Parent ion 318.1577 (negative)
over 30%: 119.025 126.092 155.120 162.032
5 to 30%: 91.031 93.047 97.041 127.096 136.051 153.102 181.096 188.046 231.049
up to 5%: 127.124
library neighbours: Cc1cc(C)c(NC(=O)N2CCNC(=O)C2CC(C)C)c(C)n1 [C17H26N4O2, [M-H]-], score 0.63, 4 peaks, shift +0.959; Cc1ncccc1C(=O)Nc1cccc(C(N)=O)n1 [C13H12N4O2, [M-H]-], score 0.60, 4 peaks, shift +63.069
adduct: [M-H]-
neutral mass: 319.1644
formula: C15H21N5O3
precursor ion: C15H20N5O3-
fragments: 155.120 C8H15N2O-; 126.092 C7H12NO-; 119.025 C6H3N2O-
smiles: CC(C)CC1C(=O)NCCN1C(=O)Nc1cccc(C(N)=O)n1
instrument: Bruker timsTOF Pro 2
collision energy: 40 eV
ccs: 180.4
